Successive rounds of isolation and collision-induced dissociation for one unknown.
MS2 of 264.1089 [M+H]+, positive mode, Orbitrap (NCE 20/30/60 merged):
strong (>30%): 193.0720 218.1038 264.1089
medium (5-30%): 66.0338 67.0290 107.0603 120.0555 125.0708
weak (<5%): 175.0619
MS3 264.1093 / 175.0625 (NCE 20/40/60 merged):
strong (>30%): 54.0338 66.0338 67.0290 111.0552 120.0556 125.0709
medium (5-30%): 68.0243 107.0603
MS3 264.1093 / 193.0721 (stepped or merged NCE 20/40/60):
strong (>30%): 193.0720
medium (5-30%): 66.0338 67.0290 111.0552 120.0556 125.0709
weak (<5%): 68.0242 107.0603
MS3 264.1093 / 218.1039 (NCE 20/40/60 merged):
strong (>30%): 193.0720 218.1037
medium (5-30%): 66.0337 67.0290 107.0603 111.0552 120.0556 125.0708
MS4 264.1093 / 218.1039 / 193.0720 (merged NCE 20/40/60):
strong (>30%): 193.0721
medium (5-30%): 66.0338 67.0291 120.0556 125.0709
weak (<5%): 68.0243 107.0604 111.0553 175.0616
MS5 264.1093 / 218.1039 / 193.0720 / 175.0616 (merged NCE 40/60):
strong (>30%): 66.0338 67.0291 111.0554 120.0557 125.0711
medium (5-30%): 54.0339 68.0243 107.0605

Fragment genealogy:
C11H14N5O3+, minus C3H7NO2 gives C8H7N4O+
C11H14N5O3+, minus CH2O2 gives C10H12N5O+
1. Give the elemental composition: C11H13N5O3
2. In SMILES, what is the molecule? Cc1cc(C)n2nc(C(=O)N(C)CC(=O)O)nc2n1
